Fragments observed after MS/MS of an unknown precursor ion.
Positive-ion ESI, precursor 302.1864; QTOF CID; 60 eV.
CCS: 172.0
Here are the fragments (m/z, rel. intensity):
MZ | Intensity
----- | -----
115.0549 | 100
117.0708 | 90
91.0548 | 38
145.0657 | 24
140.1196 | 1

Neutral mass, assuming [M+H]+: 302.1864 - 1.0073 = 301.1791 Da.
Mass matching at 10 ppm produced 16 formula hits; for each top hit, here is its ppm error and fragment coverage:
C17H23N3O2 +0.3 ppm, 100%
C10H23N9S -2.0 ppm, 61%
C14H24FN3O3 -3.5 ppm, 100%
C10H20FN9O +5.4 ppm, 90%
C13H19N9 +9.2 ppm, 90%
Result: C17H23N3O2 (+0.3 ppm, RDBE 8). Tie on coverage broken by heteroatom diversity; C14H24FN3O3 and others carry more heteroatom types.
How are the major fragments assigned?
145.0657 C10H9O+, loss of C7H15N3O
117.0708 C9H9+, loss of C8H15N3O2
115.0549 C9H7+, loss of C8H17N3O2
91.0548 C7H7+, loss of C10H17N3O2; benzyl/tropylium
Suggested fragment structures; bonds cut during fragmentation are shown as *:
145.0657 *C(=O)c1cccc2c1CCC2
117.0708 *c1cccc2c1CCC2
115.0549 *c1cccc2c1CCC2
Everything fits NC(=O)NCC1CCCCN1C(=O)c1cccc2c1CCC2, a C17H23N3O2 molecule.
